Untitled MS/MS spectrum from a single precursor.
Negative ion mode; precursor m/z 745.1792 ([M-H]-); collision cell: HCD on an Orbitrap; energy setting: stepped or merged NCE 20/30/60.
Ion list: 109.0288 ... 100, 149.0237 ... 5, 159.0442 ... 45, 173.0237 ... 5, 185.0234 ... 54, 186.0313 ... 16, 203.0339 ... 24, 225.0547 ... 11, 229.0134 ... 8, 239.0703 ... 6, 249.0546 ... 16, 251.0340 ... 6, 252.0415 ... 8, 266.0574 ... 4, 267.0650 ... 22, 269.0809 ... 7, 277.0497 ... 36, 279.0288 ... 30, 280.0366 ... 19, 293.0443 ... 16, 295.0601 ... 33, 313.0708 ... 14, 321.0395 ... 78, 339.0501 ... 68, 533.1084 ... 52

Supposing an [M-H]- ion, M works out to 745.1792 + 1.0073 = 746.1865 Da.
Candidates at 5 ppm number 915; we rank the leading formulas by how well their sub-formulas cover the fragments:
C30H32F2N10O7S2 0.0 ppm, 100%
C45H28F2N2O7 0.0 ppm, 100%
C42H31N6O4PS 0.0 ppm, 100%
C38H34O16 +2.4 ppm, 100%
Equal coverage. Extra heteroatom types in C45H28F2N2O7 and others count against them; C38H34O16 stands (+2.4 ppm, RDBE 22).
Main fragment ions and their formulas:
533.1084 C28H21O11-, loss of C10H12O5
339.0501 C18H11O7-, loss of C20H22O9
321.0395 C18H9O6-, loss of C20H24O10
185.0234 C11H5O3-, loss of C27H28O13
109.0288 C6H5O2-, loss of C32H28O14
The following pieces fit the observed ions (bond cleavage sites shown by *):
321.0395 *C(=O)C=Cc1ccc(O)c2c1C(C(*)=O)C(c1ccc(O)c(O)c1)O2
Identified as Dimethyl lithospermate B (C38H34O16); SMILES: COC(=O)C(Cc1ccc(O)c(O)c1)OC(=O)C=Cc1ccc(O)c2c1C(C(=O)OC(Cc1ccc(O)c(O)c1)C(=O)OC)C(c1ccc(O)c(O)c1)O2
Classification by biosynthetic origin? Shikimates and Phenylpropanoids; Lignans
Source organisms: Salvia przewalskii, Cynoglossum stylosum
